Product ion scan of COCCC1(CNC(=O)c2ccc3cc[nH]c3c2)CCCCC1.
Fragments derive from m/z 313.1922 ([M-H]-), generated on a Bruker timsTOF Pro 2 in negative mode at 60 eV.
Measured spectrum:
strong (>30%): 171.056 [C10H7N2O-] 115.042 [C8H5N-] 116.050 [C8H6N-]
medium (5-30%): 114.034 [C8H4N-] 141.045 [C9H5N2-]
weak (<5%): 169.040 144.045 [C9H6NO-]
